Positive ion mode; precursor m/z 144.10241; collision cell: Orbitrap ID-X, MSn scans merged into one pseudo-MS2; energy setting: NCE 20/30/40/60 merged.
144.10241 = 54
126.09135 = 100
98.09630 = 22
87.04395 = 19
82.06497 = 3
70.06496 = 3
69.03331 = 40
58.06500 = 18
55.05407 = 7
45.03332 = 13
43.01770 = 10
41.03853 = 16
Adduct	[M+H]+
Formula	C7H13NO2
Precursor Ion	C7H14NO2+
Fragments	126.09135 C7H12NO+; 98.09630 C6H12N+; 87.04395 C4H7O2+; 69.03331 C4H5O+; 58.06500 C3H8N+
Neutral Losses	H2O (water) to 126.09135, CH2O2 (formic acid (or H2O + CO)) to 98.09630
Smiles	CCC1NCCC1C(=O)O
Name	2-ethylpyrrolidine-3-carboxylic acid
